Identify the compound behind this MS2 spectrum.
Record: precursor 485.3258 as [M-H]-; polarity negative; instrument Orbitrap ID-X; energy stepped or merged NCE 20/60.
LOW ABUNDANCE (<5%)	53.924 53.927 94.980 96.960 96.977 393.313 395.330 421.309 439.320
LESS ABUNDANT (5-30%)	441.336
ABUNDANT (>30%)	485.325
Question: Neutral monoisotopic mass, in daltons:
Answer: 486.3345
Question: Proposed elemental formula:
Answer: C30H46O5
Question: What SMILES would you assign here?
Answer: C=C(C)C1CCC2(C(=O)O)CCC3(C(=O)O)C(CCC4C5(C)CCC(O)C(C)(C)C5CCC43C)C12
